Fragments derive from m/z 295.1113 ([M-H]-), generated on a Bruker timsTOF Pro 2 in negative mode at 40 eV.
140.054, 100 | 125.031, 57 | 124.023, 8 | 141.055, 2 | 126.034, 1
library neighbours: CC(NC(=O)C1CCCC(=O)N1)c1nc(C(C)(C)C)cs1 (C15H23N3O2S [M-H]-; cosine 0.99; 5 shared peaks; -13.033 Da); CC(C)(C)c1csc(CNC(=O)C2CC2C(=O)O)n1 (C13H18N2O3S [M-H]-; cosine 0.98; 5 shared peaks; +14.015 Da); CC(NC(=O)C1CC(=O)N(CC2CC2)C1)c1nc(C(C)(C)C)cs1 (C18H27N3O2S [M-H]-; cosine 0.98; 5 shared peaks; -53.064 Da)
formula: C14H20N2O3S
fragments: 140.054 C7H10NS-; 125.031 C6H7NS-; 124.023 C6H6NS-
smiles: CC(NC(=O)C1CC1C(=O)O)c1nc(C(C)(C)C)cs1
name: 2-{[1-(4-tert-butyl-1,3-thiazol-2-yl)ethyl]carbamoyl}cyclopropane-1-carboxylic acid
